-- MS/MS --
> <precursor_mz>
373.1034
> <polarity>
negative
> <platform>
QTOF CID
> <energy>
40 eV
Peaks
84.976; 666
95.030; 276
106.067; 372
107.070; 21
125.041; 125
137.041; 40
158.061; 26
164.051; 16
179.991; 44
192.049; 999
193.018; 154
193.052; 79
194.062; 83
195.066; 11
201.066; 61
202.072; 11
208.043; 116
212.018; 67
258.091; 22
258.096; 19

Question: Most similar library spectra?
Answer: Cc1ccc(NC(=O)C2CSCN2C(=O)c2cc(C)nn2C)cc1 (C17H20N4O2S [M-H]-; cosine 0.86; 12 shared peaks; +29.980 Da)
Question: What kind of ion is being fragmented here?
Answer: [M-H]-
Question: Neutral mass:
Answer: 374.1100
Question: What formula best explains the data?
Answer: C19H19FN2O3S
Question: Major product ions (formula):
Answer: 208.043 C10H10NO2S-, 194.062 C10H9FNO2-, 125.041 C7H6FO-, 95.030 C6H4F-, 84.976 C3HOS-
Question: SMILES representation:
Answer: COc1ccc(F)cc1C(=O)N1CSCC1C(=O)Nc1cccc(C)c1
